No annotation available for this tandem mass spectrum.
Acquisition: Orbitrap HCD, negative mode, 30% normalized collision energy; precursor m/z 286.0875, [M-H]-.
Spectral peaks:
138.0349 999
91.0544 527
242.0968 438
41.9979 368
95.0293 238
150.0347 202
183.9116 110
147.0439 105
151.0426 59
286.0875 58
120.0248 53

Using [M-H]-, the arithmetic 286.0875 + 1.0073 gives 287.0948 Da for M.
Elemental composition C16H14FNO3 (-3.5 ppm, RDBE 10), picked from 20 formulas within 5 ppm.
Breaking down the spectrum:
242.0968 C15H13FNO-, loss of carbon dioxide (CO2)
147.0439 C9H7O2-, loss of C7H6FNO
120.0248 C7H3FN-, loss of C9H10O3
95.0293 C6H4F-, loss of C10H9NO3
91.0544 C7H7-, loss of C9H6FNO3
41.9979 CNO-, loss of C15H13FO2; cyanate
Here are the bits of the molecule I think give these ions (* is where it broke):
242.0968 *C(Cc1ccccc1)NC(=O)c1ccc(F)cc1
147.0439 *C(Cc1ccccc1)C(=O)O
95.0293 *c1ccc(F)cc1
91.0544 *Cc1ccccc1
It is 2-[(4-fluorophenyl)formamido]-3-phenylpropanoic acid, C16H14FNO3; SMILES string O=C(NC(Cc1ccccc1)C(=O)O)c1ccc(F)cc1.
